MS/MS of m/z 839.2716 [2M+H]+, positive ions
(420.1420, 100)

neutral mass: 419.1337
formula: C20H25N3O3S2
rdbe: 10
instrument: Bruker timsTOF Pro 2
collision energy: 20 eV
ccs: 287.1
